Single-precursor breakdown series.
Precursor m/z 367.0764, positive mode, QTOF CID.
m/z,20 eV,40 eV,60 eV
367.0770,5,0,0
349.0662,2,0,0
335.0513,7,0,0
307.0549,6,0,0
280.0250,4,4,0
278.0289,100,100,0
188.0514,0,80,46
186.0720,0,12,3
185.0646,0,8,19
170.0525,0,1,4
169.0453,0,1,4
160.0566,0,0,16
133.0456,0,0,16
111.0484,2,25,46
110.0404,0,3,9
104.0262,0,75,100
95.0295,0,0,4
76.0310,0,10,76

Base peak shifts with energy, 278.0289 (C13H9FNO3S+) first, then 104.0262 (C7H4O+) at the top of the ramp.
1. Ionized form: [M+H]+
2. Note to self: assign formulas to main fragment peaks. 278.0289 C13H9FNO3S+, 104.0262 C7H4O+, 76.0310 C6H4+
3. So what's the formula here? C16H15FN2O5S
4. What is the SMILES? COC(=O)CNC(=O)c1cccc(S(=O)(=O)Nc2ccc(F)cc2)c1
